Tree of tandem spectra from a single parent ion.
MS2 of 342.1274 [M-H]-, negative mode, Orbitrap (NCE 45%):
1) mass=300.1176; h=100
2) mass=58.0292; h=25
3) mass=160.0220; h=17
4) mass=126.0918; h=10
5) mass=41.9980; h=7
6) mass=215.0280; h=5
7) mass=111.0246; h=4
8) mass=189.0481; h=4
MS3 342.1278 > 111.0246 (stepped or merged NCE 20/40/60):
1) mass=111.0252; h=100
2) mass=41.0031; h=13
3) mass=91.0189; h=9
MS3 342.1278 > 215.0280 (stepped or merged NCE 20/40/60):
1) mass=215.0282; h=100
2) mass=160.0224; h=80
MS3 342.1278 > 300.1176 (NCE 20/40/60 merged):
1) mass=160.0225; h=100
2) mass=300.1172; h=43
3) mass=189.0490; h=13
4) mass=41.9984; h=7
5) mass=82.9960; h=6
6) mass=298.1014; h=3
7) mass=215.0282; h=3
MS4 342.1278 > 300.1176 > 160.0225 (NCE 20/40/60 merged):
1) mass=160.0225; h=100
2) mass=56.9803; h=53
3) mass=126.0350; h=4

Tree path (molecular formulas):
C18H20N3O2S- -(C7H13NO)-> C11H7N2OS-
C18H20N3O2S- -(C2H2O)-> C16H18N3OS- -(C7H12N2O)-> C9H6NS-
MolecularFormula: C18H21N3O2S. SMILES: CC(=O)N1CCC(C(=O)NCc2ccnc(-c3cccs3)c2)CC1.
